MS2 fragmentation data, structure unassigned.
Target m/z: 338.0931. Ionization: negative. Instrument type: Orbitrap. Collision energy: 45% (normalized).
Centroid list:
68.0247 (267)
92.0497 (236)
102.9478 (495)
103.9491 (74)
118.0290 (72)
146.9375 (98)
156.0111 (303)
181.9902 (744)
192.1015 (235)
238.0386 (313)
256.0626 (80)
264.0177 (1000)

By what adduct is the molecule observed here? [M-H]-
Molecular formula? C13H17N5O4S
Structure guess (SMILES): CCCCOC(=O)Nc1ccc(S(=O)(=O)Nn2cnnc2)cc1
